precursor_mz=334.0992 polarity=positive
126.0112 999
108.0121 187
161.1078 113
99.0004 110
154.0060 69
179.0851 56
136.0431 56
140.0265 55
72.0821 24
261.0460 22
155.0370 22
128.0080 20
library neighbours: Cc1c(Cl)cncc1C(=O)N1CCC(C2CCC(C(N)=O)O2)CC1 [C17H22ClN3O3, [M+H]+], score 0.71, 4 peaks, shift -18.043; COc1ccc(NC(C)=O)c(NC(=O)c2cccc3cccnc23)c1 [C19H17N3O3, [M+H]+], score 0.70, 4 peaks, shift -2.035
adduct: [M+H]+
candidate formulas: C13H18Cl2FN5 (-1.2 ppm), C13H20ClN3O3S (+1.6 ppm), C14H10F3N7 (-9.2 ppm); 76 CHNOPSFCl formulas within 10 ppm
formula: C13H20ClN3O3S
fragments: 179.0851 C6H15N2O2S+, 161.1078 C10H13N2+, 154.0060 C7H5ClNO+, 126.0112 C6H5ClN+, 108.0121 C2H6NO2S+
smiles: CCCN(CC(=O)Nc1ccc(Cl)cc1)S(=O)(=O)N(C)C
instrument: Bruker timsTOF Pro 2
collision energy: 40 eV
ccs: 173.8
